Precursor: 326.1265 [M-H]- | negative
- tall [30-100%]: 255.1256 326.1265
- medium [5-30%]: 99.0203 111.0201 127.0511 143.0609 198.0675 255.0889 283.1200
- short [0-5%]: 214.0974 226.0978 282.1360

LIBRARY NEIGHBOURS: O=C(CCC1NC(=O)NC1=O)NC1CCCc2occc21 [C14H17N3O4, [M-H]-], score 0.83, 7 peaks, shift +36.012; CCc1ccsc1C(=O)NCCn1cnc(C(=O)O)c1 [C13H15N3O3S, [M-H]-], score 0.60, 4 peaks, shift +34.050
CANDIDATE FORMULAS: C13H26FNO3S2 (-0.1 ppm), C9H23ClN7O2P (-0.5 ppm), C16H17N5O3 (+1.9 ppm), C13H21ClF3N3O (+3.8 ppm), C14H27Cl2NO3 (-9.2 ppm); 41 CHNOPSFCl formulas within 10 ppm
FORMULA: C16H17N5O3
FRAGMENTS: 283.1200 C15H15N4O2-, 255.1256 C14H15N4O-, 226.0978 C13H12N3O-, 198.0675 C11H8N3O-, 143.0609 C9H7N2-, 127.0511 C5H7N2O2-, 111.0201 C4H3N2O2-, 99.0203 C3H3N2O2-
SMILES: O=C(CCC1NC(=O)NC1=O)NCc1ccc(-c2ccn[nH]2)cc1
INSTRUMENT: Bruker timsTOF Pro 2
COLLISION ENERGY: 20/40/60 eV combined
CCS: 168.6
